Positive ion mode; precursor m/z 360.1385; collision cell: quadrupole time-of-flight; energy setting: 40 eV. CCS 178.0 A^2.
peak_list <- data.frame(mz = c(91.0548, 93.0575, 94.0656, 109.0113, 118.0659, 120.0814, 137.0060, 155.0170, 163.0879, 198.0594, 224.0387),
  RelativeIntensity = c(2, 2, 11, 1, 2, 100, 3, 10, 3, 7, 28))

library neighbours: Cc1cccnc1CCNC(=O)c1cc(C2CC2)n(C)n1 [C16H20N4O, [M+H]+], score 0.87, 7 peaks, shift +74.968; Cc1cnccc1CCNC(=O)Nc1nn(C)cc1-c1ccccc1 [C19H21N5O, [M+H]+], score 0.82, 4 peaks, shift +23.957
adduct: [M+H]+
neutral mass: 359.1304
formula: C18H21N3O3S
diagnostic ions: 91.0548 = benzyl/tropylium
groups: sulfone, urea, benzene ring, pyridine
smiles: O=C(NC(C)Cc1ccncc1)N1CCS(=O)(=O)c2ccccc2C1
